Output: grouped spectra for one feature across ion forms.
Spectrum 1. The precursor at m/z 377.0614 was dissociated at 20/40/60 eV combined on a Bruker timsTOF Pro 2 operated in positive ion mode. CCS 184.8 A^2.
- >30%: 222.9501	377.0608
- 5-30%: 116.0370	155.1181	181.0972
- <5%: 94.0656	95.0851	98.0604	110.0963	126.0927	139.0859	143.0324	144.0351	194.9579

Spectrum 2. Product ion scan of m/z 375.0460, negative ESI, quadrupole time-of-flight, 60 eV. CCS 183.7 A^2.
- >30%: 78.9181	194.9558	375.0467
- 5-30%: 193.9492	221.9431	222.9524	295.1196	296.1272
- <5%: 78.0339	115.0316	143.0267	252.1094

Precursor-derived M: 376.0541 from 377.0614 as [M+H]+; 376.0533 from 375.0460 as [M-H]-.
{"formula": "C16H17BrN4O2", "fragments": "from the [M+H]+ precursor, 222.9501 C8H4BrN2O+, 181.0972 C9H13N2O2+, 155.1181 C8H15N2O+, 116.0370 C7H4N2+", "smiles": "O=C1CC2(CCN(C(=O)c3c[nH]c4ncc(Br)cc34)CC2)CN1"}
